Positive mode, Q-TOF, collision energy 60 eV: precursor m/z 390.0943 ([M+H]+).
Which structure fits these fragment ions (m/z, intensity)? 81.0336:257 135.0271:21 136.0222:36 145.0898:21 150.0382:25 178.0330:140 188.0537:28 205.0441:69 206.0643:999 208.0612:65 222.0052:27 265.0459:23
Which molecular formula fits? C18H19N3O3S2. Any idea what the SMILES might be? c1(CNC(=O)C(C)Sc2nc3sc4c(c3c(=O)[nH]2)CCCC4)ccco1.
